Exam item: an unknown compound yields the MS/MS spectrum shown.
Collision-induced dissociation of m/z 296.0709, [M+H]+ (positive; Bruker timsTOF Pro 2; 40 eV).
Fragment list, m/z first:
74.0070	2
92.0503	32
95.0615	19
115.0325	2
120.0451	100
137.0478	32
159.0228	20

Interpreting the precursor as [M+H]+ gives M = 296.0709 - 1.0073, i.e. 295.0636 Da.
Entry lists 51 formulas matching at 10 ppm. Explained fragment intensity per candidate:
C9H14FN3O5S -0.7 ppm, 100%
C13H9N7S -1.3 ppm, 100%
C10H18NO5PS -2.4 ppm, 100%
C12H13N3O4S +3.2 ppm, 100%
C10H10FN7OS -5.2 ppm, 100%
Equally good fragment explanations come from C12H13N3O4S and C13H9N7S. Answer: C12H13N3O4S, with +3.2 ppm error and RDBE 8.
Key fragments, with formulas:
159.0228 C5H7N2O2S+, loss of C7H7NO2
137.0478 C7H7NO2+, loss of C5H7N2O2S
120.0451 C7H6NO+, loss of C5H8N2O3S
95.0615 C5H7N2+, loss of C7H7NO4S
92.0503 C6H6N+, loss of C6H8N2O4S
This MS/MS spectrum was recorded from Cc1nc(S(=O)(=O)Nc2ccc(C(=O)O)cc2)cn1C, which has the formula C12H13N3O4S.
